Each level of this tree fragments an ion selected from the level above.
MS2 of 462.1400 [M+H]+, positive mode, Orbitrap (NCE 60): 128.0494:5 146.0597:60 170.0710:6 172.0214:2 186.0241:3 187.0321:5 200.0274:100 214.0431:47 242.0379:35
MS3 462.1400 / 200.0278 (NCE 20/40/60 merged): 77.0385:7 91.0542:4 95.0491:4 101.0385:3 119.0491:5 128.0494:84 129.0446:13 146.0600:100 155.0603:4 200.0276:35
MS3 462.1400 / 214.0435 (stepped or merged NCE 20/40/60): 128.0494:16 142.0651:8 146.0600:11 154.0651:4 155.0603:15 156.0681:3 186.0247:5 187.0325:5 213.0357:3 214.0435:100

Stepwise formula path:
C24H21FN5O2S+, minus C14H15FN2O2 gives C10H6N3S+
C24H21FN5O2S+, minus C13H13FN2O2 gives C11H8N3S+
formula	C24H20FN5O2S
smiles	O=C(CSc1nnc2ccc3ccccc3n12)N1CCC(c2noc3ccc(F)cc23)CC1
